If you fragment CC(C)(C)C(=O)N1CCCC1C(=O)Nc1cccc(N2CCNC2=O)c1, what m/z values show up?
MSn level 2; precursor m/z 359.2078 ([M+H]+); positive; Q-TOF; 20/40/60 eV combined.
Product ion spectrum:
strong (>30%): 98.0957 [C6H12N+] 140.1078 [C8H14NO+] 193.1346 193.1548 359.2098 [C19H27N4O3+]
medium (5-30%): 122.0214 152.1184 191.0749 278.0526
weak (<5%): 289.1704
